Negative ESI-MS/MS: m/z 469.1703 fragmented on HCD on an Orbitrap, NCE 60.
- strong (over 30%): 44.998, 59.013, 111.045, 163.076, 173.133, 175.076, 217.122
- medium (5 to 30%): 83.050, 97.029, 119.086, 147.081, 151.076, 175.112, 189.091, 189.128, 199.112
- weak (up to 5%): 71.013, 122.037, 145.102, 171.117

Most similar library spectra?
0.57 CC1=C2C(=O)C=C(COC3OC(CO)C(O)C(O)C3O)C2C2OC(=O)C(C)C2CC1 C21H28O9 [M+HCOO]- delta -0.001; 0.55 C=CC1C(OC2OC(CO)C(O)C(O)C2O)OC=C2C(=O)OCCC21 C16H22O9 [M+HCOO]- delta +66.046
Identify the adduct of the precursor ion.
[M+HCOO]-
Candidate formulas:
C20H31F3O2S2 (+0.8 ppm), C11H30Cl2N8O5 (+1.1 ppm), C13H23F3N10OS (-1.9 ppm), C21H28O9 (-2.9 ppm), C17H32N2O6S2 (+4.5 ppm); 86 CHNOPSFCl formulas within 5 ppm
Elemental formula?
C21H28O9
Any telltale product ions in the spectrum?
59.013 = acetate or sugar cross-ring ion
Class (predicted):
Prenol lipids / Terpene lactones
Which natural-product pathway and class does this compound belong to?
Terpenoids / Sesquiterpenoids / Germacrane sesquiterpenoids
Enter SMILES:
C=C1C(=O)OC2C=C(C)CCC=C(C(=O)OC3OC(CO)C(O)C(O)C3O)CCC12
Give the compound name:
Ainsliaside B
